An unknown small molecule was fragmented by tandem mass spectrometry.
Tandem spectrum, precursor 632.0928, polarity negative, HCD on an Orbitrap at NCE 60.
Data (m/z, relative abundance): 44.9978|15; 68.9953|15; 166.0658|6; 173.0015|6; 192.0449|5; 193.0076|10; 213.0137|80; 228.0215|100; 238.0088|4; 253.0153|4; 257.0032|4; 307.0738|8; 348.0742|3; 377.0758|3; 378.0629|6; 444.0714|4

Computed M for [M+HCOO]-: 632.0928 - 44.9982 = 587.0946
419 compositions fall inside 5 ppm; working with C28H16ClF6N5O (-0.3 ppm; RDBE 20).
With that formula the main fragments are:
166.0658 C12H8N-, loss of C17H9ClF6N4O3
68.9953 CF3-, loss of C28H17ClF3N5O3
This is Tradipitant (C28H16ClF6N5O): O=C(c1ccccc1Cl)c1cccnc1-c1nnn(Cc2cc(C(F)(F)F)cc(C(F)(F)F)c2)c1-c1ccncc1
